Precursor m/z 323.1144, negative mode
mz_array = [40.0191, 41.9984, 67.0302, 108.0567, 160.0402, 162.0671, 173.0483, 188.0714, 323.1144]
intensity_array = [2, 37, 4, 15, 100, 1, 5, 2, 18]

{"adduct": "[M-H]-", "formula": "C17H16N4O3", "diagnostic_ions": "41.9984 = cyanate", "smiles": "Cc1ccc2c(c1)C(=O)N(C(C)C(=O)Nc1ccnc(C)n1)C2=O", "instrument": "Orbitrap ID-X, MSn scans merged into one pseudo-MS2", "collision_energy": "stepped or merged NCE 20/30/40/60"}
